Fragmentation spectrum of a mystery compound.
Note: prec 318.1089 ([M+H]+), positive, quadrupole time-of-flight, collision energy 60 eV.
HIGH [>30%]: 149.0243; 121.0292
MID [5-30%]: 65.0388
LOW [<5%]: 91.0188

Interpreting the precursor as [M+H]+ gives M = 318.1089 - 1.0073, i.e. 317.1016 Da.
10 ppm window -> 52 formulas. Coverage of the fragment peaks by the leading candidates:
C15H15N3O5 +1.4 ppm, 100%
C12H16FN3O6 -2.2 ppm, 100%
C13H20NO6P -3.8 ppm, 100%
C10H16ClN7O3 +4.1 ppm, 100%
Result: C15H15N3O5 (+1.4 ppm, RDBE 10). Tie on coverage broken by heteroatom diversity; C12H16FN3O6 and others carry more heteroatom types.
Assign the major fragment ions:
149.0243 C8H5O3+, loss of C7H11N3O2
121.0292 C7H5O2+, loss of C8H11N3O3
65.0388 C5H5+, loss of C10H11N3O5
Fragment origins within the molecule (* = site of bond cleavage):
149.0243 *C(=O)c1ccc2c(c1)OCO2
121.0292 *c1ccc2c(c1)OCO2
Formula C15H15N3O5 - structure O=C(c1ccc2c(c1)OCO2)N1CCOCC1c1nnc(C)o1.
